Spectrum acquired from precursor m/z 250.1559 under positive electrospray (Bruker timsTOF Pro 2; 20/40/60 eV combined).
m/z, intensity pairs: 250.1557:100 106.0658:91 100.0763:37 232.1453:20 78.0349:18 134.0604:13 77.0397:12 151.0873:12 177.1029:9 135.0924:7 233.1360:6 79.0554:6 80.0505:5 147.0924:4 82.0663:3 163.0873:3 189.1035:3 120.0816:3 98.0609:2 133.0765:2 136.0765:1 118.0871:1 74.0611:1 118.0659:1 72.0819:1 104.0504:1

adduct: [M+H]+
formula: C13H19N3O2
smiles: C(NC(=O)c1ncccc1CC)C1CNCCO1
